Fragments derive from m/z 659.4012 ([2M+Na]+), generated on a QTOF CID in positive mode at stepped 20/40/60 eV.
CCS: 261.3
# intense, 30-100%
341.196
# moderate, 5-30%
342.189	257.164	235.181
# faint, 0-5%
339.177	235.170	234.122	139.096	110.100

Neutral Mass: 318.2056
Formula: C17H26N4O2
Smiles: Cc1nc(C2(NCc3ncc(C(C)(C)C)o3)CCCCC2)no1
